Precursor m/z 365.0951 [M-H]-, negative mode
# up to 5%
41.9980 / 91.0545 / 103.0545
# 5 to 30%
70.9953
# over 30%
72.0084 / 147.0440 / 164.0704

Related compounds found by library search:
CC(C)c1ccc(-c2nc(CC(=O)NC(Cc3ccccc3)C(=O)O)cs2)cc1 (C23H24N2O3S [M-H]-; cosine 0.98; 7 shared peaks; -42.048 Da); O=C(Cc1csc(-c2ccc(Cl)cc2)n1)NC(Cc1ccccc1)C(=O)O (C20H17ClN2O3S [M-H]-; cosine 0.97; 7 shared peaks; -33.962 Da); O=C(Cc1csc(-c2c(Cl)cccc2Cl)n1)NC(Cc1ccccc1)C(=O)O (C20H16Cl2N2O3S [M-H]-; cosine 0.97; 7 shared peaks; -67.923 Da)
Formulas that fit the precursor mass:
C13H21ClFN4O3P (0.0 ppm), C20H18N2O3S (-3.9 ppm), C15H16ClFN6O2 (+4.5 ppm); 66 CHNOPSFCl formulas within 5 ppm
Which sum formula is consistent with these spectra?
C20H18N2O3S
What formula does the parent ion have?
C20H17N2O3S-
Tentative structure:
O=C(Cc1csc(-c2ccccc2)n1)NC(Cc1ccccc1)C(=O)O
Instrument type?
Orbitrap ID-X
Which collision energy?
60% (normalized)
